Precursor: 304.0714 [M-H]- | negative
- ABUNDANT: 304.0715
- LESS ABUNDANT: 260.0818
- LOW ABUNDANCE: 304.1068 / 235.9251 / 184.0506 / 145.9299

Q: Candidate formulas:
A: C10H16FN5OS2 (+2.1 ppm), C17H11N3O3 (-4.5 ppm), C8H13FN7O3P (-4.8 ppm); 32 CHNOPSFCl formulas within 5 ppm
Q: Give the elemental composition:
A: C17H11N3O3
Q: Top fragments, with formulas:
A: 260.0818 C16H10N3O-, 184.0506 C10H6N3O-
Q: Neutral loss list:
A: CO2 (carbon dioxide) to 260.0818
Q: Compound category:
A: Benzenoids > Benzene and substituted derivatives > Benzoic acids and derivatives
Q: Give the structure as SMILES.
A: O=C(O)c1cccc(Nc2ncnc3c2oc2ccccc23)c1
Q: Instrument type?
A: Orbitrap ID-X
Q: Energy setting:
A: NCE 20
